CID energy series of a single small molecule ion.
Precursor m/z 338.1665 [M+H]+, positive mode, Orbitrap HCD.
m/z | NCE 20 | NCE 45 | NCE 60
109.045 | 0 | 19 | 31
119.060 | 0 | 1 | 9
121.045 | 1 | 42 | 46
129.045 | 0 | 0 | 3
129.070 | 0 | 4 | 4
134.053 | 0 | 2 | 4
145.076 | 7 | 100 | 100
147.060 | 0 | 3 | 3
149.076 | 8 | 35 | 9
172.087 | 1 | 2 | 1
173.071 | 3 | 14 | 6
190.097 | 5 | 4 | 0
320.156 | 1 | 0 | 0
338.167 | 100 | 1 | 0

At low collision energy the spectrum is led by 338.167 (C20H21FN3O+); at high energy, 145.076 (C9H9N2+) takes over.
Q: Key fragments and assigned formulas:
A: 173.071 C10H9N2O+; 149.076 C10H10F+; 145.076 C9H9N2+; 121.045 C8H6F+; 109.045 C7H6F+
Q: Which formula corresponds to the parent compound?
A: C20H20FN3O
Q: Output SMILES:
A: c1cc(F)ccc1C1(CNC(=O)Cc2cnc3c(C)cccn23)CC1
